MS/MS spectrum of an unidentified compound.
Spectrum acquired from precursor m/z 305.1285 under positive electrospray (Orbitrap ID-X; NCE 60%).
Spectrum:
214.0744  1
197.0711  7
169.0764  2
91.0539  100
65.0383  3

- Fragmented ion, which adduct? [M+H]+
- Product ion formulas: 197.0711 C12H9N2O+; 91.0539 C7H7+
- From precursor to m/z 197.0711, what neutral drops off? C7H8O
- Based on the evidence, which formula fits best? C19H16N2O2
- Compound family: Indazoles
- Molecular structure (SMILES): OCc1ccc(-c2nn(Cc3ccccc3)c3ccccc23)o1
- Compound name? yc-1
